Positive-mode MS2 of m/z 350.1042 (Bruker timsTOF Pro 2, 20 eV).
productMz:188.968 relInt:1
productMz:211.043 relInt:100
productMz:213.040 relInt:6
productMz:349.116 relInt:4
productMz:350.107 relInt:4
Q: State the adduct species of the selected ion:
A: [M+H]+
Q: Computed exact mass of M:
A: 349.0959
Q: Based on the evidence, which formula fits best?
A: C15H18F3NO3S
Q: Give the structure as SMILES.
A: Cc1cc(S(C)(=O)=O)cc(C(=O)N(CC(F)(F)F)C2CC2)c1C
